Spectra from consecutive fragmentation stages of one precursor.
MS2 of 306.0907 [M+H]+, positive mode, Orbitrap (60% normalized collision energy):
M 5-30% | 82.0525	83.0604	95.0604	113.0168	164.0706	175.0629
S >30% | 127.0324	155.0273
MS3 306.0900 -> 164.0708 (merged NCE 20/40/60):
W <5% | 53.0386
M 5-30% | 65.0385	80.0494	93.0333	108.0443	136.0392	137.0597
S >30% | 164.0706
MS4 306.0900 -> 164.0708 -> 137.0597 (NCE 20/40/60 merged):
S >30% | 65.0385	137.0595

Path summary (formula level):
C14H16N3O3S+ -(C5H6N2OS)-> C9H10NO2+ -(CHN)-> C8H9O2+
Q: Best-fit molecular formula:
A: C14H15N3O3S
Q: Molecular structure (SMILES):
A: Cn1ccnc1SCC(=O)Nc1ccc2c(c1)OCCO2
